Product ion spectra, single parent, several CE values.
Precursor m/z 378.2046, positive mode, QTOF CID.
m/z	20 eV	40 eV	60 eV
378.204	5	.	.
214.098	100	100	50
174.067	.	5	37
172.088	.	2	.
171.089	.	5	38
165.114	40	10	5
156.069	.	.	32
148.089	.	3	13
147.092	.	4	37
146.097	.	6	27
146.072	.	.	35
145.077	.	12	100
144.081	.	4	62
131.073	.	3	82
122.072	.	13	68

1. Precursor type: [M+H]+
2. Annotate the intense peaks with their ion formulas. 214.098 C12H12N3O+, 174.067 C9H8N3O+, 165.114 C8H13N4+, 156.069 C10H8N2+, 148.089 C8H10N3+, 146.072 C8H8N3+, 122.072 C6H8N3+
3. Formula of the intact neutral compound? C20H23N7O
4. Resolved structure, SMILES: Cc1ccc(-n2nc(NC(=O)N3CCN(c4cnccn4)CC3)cc2C)cc1
